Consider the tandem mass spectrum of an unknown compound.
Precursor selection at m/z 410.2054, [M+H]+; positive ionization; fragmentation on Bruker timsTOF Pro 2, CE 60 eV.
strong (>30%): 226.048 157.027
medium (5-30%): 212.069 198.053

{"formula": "C21H26F3N3O2", "groups": "amide, benzene ring, indole, trifluoromethyl", "smiles": "CCN(CC(=O)N1CCCCCC1)C(=O)c1cc2cc(C(F)(F)F)ccc2n1C", "name": "N-[2-(azepan-1-yl)-2-oxoethyl]-N-ethyl-1-methyl-5-(trifluoromethyl)-1H-indole-2-carboxamide"}
